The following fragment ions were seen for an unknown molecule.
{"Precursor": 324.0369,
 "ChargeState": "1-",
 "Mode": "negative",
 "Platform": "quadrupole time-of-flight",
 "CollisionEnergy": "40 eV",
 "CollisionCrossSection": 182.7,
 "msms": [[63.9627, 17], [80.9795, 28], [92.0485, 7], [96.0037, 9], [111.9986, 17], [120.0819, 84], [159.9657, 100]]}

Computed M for [M-H]-: 324.0369 + 1.0073 = 325.0442
10 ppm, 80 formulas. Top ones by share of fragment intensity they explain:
C14H15NO4S2 -0.2 ppm, 100%
C9H16ClN5O2S2 +2.4 ppm, 100%
C8H16N5O3PS2 +2.9 ppm, 100%
Fragment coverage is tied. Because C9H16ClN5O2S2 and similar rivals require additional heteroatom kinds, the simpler C14H15NO4S2 is chosen (-0.2 ppm; RDBE 8).
Fragments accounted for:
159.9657 C5H4O2S2-, loss of C9H10NO2
120.0819 C8H10N-, loss of C6H4O4S2
111.9986 C5H4OS-, loss of C9H10NO3S
96.0037 C5H4S-, loss of C9H10NO4S
80.9795 C4HS-, loss of C10H13NO4S
63.9627 O2S-, loss of C14H14NO2S
Bond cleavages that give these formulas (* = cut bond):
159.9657 *c1sc(S(*)(=O)=O)cc1C
120.0819 *N(CC)c1ccccc1
96.0037 *c1cc(C)c(*)s1
Solution: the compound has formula C14H15NO4S2 and SMILES C(=O)(O)c1sc(S(=O)(=O)N(CC)c2ccccc2)cc1C.
